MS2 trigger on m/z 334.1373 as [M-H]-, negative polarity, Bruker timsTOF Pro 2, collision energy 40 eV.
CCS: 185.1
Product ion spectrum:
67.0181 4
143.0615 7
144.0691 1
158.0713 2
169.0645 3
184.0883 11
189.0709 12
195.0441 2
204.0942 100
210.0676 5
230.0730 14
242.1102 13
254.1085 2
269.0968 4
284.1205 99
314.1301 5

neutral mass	335.1445
precursor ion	C17H18F2N3O2-
fragments	314.1301 C17H17FN3O2-, 284.1205 C16H15FN3O-, 242.1102 C14H13FN3-, 230.0730 C12H9FN3O-, 210.0676 C12H8N3O-, 204.0942 C11H11FN3-, 184.0883 C11H10N3-, 67.0181 C4H3O-
neutral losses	FH (hydrogen fluoride) to 314.1301
formula	C17H19F2N3O2
rdbe	9
groups	amide, benzene ring, pyrazole, aryl fluoride
smiles	C1COCCC1(F)C(=O)Nc1ccc(-n2nc(C)cc2C)c(F)c1
